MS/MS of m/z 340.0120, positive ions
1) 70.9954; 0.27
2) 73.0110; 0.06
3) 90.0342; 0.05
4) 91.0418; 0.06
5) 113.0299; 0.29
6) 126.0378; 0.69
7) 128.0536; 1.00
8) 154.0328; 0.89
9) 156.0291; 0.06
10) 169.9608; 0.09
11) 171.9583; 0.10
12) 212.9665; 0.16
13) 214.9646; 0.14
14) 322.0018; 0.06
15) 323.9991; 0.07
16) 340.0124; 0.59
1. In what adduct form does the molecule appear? [M+H]+
2. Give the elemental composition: C13H14BrN3OS
3. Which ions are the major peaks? 212.9665 C7H6BrN2O+, 154.0328 C7H8NOS+, 128.0536 C6H10NS+, 126.0378 C6H8NS+, 113.0299 C5H7NS+
4. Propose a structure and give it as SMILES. CCc1nc(C)c(C(=O)Nc2ncc(C)cc2Br)s1
5. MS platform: Bruker timsTOF Pro 2
6. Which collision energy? stepped 20/40/60 eV
7. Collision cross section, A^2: 167.8
